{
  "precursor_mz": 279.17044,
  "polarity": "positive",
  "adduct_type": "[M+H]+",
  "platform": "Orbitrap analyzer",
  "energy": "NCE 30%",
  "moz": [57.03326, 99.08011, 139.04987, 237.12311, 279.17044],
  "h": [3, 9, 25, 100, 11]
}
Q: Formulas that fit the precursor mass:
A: C15H22N2O3 (+0.4 ppm), C10H23ClN6O (+3.5 ppm), C9H23N6O2P (+4.1 ppm); 6 CHNOPSFCl formulas within 5 ppm
Q: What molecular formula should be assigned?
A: C15H22N2O3
Q: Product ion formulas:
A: 237.12311 C12H17N2O3+; 139.04987 C6H7N2O2+; 99.08011 C6H11O+
Q: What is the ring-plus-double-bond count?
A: 6
Q: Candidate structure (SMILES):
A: C1OCCCC1(C)NC(=O)c1cncc(OC(C)C)c1
